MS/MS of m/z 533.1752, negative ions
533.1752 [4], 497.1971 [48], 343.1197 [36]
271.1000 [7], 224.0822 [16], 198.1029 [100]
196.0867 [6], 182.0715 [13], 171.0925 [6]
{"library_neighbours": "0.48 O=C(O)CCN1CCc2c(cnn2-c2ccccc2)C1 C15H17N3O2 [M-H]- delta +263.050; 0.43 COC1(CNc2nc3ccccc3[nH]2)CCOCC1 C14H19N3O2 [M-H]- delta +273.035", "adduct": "[M+Cl]-", "formula": "C32H26N4O2", "fragments": "497.1971 C32H25N4O2-; 343.1197 C20H15N4O2-; 198.1029 C12H12N3-", "neutral_losses": "ClH (hydrogen chloride) to 497.1971", "class": "Benzene and substituted derivatives / Anilides", "smiles": "Cc1nc2c([nH]1)CCN(C(=O)c1ccc(NC(=O)c3ccccc3-c3ccccc3)cc1)c1ccccc1-2", "name": "Conivaptan", "instrument": "Orbitrap ID-X, MSn scans merged into one pseudo-MS2", "collision_energy": "stepped or merged NCE 15/20/40/60"}
